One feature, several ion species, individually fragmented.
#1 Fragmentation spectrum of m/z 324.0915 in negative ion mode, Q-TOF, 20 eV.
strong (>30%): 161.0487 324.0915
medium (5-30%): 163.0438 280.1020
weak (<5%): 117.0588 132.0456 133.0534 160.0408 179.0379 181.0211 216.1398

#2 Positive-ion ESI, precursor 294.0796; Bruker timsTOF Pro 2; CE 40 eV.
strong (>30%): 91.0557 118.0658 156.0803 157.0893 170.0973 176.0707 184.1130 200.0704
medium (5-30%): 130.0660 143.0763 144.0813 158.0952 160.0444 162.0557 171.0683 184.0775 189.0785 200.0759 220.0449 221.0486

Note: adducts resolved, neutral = 325.0988 from 324.0915 as [M-H]-; 325.0985 from 294.0796 as [M+H-CH3OH]+.
So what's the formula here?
C15H19NO5S
Annotate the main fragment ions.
from the [M-H]- precursor, 280.1020 C14H18NO3S-; 163.0438 C6H11O3S-; 161.0487 C9H7NO2-; 160.0408 C9H6NO2-; 117.0588 C8H7N-
Putative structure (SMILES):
COC1(CS(=O)(=O)N2CCc3cc(C(=O)O)ccc32)CCC1
